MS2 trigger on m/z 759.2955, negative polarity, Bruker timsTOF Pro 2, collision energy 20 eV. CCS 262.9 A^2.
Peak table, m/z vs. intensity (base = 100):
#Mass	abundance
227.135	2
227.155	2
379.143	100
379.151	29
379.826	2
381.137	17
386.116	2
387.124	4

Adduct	[2M-H]-
Formula	C19H25ClN2O4
Precursor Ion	C38H49Cl2N4O8-
Smiles	CC(C)(CC(=O)O)CC(=O)N1CCN(C(=O)Cc2ccccc2Cl)CC1
Name	5-{4-[2-(2-chlorophenyl)acetyl]piperazin-1-yl}-3,3-dimethyl-5-oxopentanoic acid
